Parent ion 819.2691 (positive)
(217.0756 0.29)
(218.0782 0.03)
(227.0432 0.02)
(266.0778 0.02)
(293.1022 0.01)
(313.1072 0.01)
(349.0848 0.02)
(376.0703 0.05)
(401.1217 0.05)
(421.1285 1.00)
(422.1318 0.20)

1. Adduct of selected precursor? [2M+Na]+
2. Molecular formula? C20H19FN4O4
3. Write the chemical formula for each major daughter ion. 421.1285 C20H19FN4NaO4+; 376.0703 C18H12FN3NaO4+
4. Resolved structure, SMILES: CN(C)C(=O)c1cc(NCc2noc(C3COc4ccccc4O3)n2)ccc1F
5. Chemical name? 5-({[5-(2,3-dihydro-1,4-benzodioxin-2-yl)-1,2,4-oxadiazol-3-yl]methyl}amino)-2-fluoro-N,N-dimethylbenzamide
6. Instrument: Bruker timsTOF Pro 2
7. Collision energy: 20/40/60 eV combined
8. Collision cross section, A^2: 257.4
